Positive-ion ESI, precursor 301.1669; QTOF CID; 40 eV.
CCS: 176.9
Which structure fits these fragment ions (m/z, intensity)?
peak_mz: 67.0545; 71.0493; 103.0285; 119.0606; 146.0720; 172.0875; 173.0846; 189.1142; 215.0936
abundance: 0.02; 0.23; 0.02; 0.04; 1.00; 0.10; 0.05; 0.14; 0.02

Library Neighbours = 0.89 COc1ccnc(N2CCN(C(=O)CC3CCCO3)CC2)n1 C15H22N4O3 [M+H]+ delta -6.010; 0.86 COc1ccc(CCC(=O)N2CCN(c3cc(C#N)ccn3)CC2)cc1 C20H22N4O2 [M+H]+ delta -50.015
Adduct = [M+H]+
Formula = C16H20N4O2
Fragments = 189.1142 C10H13N4+; 146.0720 C8H8N3+; 71.0493 C4H7O+
Smiles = N#Cc1ccnc(N2CCN(C(=O)CC3CCCO3)CC2)c1
